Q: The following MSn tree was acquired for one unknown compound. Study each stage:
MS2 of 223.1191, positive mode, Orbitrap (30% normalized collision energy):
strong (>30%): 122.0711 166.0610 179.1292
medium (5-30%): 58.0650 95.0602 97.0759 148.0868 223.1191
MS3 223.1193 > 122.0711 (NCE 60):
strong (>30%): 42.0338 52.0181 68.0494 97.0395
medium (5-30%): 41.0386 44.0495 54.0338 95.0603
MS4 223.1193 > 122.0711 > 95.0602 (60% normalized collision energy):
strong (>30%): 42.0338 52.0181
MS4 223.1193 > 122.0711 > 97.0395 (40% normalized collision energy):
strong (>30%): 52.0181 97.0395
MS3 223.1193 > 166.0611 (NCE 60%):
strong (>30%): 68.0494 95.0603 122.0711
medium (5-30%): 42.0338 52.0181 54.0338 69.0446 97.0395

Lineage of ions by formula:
C10H15N4O2+ -(C4H7NO2)-> C6H8N3+ -(CHN)-> C5H7N2+
C10H15N4O2+ -(C3H7N)-> C7H8N3O2+
1. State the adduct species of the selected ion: [M+H]+
2. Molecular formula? C10H14N4O2
3. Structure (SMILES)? CN1CCN(c2cnc(C(=O)O)cn2)CC1
